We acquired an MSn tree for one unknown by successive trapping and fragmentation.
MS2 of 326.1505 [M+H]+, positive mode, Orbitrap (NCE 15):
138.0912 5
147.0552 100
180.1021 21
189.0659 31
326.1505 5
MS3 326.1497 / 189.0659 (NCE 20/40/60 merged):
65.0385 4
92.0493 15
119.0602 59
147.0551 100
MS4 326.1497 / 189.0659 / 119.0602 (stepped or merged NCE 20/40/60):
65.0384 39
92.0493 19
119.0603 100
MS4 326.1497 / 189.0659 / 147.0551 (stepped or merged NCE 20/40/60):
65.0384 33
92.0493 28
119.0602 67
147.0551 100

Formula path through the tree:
C18H20N3O3+, minus C8H11NO gives C10H9N2O2+, minus C3H2O2 gives C7H7N2+
C18H20N3O3+, minus C8H11NO gives C10H9N2O2+, minus C2H2O gives C8H7N2O+
Write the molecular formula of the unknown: C18H19N3O3. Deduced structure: CCOc1ccc(NC(=O)CC2Nc3ccccc3NC2=O)cc1.
